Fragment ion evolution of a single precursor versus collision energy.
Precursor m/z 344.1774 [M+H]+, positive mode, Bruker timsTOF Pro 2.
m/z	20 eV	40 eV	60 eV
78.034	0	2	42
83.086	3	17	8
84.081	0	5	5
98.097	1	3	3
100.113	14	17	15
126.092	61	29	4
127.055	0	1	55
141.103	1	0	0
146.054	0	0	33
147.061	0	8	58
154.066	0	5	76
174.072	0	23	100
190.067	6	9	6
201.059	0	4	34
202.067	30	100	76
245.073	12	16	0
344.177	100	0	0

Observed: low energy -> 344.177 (C19H23FN3O2+) base peak; high energy -> 174.072 (C11H9FN+) base peak.
Annotate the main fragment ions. 245.073 C13H10FN2O2+; 202.067 C12H9FNO+; 201.059 C12H8FNO+; 174.072 C11H9FN+; 126.092 C7H12NO+; 100.113 C6H14N+; 83.086 C6H11+; 78.034 C5H4N+
Formula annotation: C19H22FN3O2
Enter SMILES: CC1CCN(C(=O)NCc2cccnc2Oc2cccc(F)c2)CC1
